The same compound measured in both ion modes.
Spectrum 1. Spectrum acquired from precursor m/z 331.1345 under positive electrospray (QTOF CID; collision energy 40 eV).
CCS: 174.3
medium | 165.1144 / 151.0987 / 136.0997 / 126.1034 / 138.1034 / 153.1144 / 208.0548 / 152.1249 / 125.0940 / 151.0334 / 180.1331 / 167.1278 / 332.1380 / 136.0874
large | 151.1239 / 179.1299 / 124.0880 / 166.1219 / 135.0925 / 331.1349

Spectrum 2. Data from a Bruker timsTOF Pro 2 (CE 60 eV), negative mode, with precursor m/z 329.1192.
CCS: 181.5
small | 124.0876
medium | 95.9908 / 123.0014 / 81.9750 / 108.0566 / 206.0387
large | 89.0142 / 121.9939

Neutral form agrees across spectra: 330.1272 from 331.1345 as [M+H]+; 330.1265 from 329.1192 as [M-H]-.
Formula	C15H18N6OS
Fragments	from the [M-H]- precursor, 123.0014 C5H3N2S-, 121.9939 C5H2N2S-, 108.0566 C5H6N3-, 95.9908 C4H2NS-, 89.0142 C5HN2-
Smiles	CC(C)c1nnc2n1CCN(CC(=O)Nc1sccc1C#N)C2
